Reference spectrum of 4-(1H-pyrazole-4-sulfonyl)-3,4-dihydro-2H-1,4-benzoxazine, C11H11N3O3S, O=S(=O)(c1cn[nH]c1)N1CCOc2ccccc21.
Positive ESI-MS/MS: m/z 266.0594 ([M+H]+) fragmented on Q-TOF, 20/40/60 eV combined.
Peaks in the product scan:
69.0453[6] (C3H5N2+),
77.0391[11] (C6H5+),
79.0551[10] (C6H7+),
106.0655[33] (C7H8N+),
120.0449[9] (C7H6NO+),
133.0072[100] (C3H5N2O2S+),
134.0605[88] (C8H8NO+),
266.0603[32] (C11H12N3O3S+)
